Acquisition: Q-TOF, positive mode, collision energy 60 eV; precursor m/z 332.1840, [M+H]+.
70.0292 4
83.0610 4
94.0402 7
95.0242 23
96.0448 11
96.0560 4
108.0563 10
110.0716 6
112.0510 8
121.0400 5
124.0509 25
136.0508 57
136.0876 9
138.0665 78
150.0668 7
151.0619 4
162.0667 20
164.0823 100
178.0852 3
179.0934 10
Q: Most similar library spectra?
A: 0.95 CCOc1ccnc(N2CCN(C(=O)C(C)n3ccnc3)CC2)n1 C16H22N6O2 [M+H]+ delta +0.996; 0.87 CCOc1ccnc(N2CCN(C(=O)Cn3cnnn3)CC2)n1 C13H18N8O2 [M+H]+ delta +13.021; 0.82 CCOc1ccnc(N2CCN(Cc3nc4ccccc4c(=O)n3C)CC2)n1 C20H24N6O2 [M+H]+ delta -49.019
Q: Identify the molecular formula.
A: C15H21N7O2
Q: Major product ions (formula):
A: 164.0823 C8H10N3O+, 138.0665 C6H8N3O+, 136.0508 C6H6N3O+
Q: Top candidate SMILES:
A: CCOc1ccnc(N2CCN(C(=O)C(C)n3cncn3)CC2)n1
